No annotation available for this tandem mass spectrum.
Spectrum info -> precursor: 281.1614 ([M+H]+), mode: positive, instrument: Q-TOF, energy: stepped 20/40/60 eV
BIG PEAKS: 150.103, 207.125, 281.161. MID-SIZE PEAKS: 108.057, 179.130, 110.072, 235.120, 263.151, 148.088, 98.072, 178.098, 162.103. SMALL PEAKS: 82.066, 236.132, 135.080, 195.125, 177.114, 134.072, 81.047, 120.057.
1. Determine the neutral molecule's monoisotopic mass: 280.1535
2. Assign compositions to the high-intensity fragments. 207.125 C10H15N4O+; 150.103 C8H12N3+; 108.057 C5H6N3+
3. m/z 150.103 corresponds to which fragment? C8H12N3+
4. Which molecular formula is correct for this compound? C13H20N4O3
5. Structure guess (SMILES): CCOCC(=O)NC1CCCN(c2ccn(C)n2)C1=O
